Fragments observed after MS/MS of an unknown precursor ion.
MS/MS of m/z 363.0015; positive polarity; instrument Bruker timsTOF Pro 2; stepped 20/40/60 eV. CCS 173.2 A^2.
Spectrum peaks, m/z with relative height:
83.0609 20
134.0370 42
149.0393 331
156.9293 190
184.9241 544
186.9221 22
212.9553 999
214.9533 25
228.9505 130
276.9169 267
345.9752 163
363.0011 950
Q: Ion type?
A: [M+H]+
Q: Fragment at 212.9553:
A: C8H6BrO2+
Q: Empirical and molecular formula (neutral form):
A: C12H15BrN2O4S
Q: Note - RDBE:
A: 6
Q: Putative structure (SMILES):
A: NC1CCN(S(=O)(=O)c2cc3c(cc2Br)OCCO3)C1
Q: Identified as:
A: (3R)-1-[(7-bromo-2,3-dihydro-1,4-benzodioxin-6-yl)sulfonyl]pyrrolidin-3-amine
